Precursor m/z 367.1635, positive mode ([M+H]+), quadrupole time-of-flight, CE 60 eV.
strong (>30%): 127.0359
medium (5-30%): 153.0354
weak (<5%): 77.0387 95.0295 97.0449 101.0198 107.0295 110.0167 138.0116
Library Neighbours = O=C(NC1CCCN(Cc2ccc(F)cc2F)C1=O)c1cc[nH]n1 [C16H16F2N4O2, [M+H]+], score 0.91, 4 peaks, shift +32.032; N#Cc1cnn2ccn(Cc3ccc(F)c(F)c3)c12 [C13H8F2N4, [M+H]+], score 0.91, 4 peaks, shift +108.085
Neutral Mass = 366.1555
Candidate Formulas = C16H22F4N2O3 (-1.2 ppm), C15H27ClN2O6 (+1.3 ppm), C19H21F3N2O2 (+1.9 ppm); 85 CHNOPSFCl formulas within 10 ppm
Formula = C19H21F3N2O2
Groups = amide, methoxy, tertiary amine, benzene ring, aryl fluoride
Smiles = c1cc(CN(CCN(C)C)C(=O)c2cc(F)ccc2OC)c(F)cc1F
